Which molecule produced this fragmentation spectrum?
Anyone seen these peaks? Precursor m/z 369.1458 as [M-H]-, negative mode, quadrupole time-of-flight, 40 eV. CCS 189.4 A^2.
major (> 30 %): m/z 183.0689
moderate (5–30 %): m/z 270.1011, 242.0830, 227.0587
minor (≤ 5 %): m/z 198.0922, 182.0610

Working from [M-H]-: M = 369.1458 + 1.0073 = 370.1531 Da.
With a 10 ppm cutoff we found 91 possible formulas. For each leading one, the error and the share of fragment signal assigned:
C16H18F4N6 +0.5 ppm, 100%
C20H22N2O5 +0.6 ppm, 100%
C14H23N6O4P +3.3 ppm, 100%
Candidates C20H22N2O5 and C16H18F4N6 explain the spectrum equally; C20H22N2O5 is correct (+0.6 ppm, RDBE 11).
Fragment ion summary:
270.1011 C15H14N2O3-, loss of C5H7O2
198.0922 C13H12NO-, loss of C7H9NO4
183.0689 C12H9NO-, loss of C8H12NO4
182.0610 C12H8NO-, loss of C8H13NO4
Which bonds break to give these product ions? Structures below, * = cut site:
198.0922 *c1ccccc1Nc1ccc(OC)cc1
183.0689 *Oc1ccc(Nc2ccccc2*)cc1
182.0610 *Oc1ccc(Nc2ccccc2*)cc1
Spectrum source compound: COc1ccc(Nc2ccccc2C(=O)N2CCOC(CC(=O)O)C2)cc1, C20H22N2O5.
